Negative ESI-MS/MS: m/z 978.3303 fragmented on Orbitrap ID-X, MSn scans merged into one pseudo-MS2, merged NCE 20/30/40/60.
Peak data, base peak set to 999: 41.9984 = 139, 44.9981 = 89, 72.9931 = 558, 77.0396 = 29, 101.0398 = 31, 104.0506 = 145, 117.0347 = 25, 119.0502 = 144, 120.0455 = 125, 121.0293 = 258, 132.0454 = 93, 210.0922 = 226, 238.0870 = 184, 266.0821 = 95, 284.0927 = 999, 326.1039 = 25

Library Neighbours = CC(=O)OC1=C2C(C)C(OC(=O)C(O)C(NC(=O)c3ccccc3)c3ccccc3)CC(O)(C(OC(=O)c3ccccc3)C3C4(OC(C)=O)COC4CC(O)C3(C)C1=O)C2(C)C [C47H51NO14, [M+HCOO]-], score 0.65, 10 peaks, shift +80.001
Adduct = [M+Cl]-
Neutral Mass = 943.3626
Formula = C50H57NO17
Fragments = 284.0927 C16H14NO4-; 210.0922 C14H12NO-; 121.0293 C7H5O2-
Diagnostic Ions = 41.9984 = cyanate
Class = Lipids and lipid-like molecules > Prenol lipids
Smiles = c1cccc(C(=O)OC2C3C4(OC(C)=O)COC4CC(OC4OCC(O)C(O)C4O)C3(C)C(=O)C(O)C3=C(C)C(OC(=O)C(O)C(NC(=O)c4ccccc4)c4ccccc4)CC2(O)C3(C)C)c1
Name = 10-Deacetyl-7-xylosyl Paclitaxel
Main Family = Taxaceae
